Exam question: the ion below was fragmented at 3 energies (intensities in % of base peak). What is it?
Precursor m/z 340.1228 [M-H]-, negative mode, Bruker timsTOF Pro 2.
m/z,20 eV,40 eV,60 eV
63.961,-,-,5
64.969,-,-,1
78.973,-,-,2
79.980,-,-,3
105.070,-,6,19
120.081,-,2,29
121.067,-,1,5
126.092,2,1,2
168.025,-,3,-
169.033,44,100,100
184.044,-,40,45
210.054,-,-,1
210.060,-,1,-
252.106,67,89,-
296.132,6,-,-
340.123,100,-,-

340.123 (C16H22NO5S-) is most intense at low collision energy but is overtaken by 169.033 (C8H9O2S-) at high collision energy.
1. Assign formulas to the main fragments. 252.106 C13H18NO2S-, 184.044 C8H10NO2S-, 169.033 C8H9O2S-, 105.070 C8H9-
2. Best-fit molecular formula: C16H23NO5S
3. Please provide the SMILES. c1(S(=O)(=O)N2CCCC(C(C)O)C2)cc(C)c(C)c(C(=O)O)c1
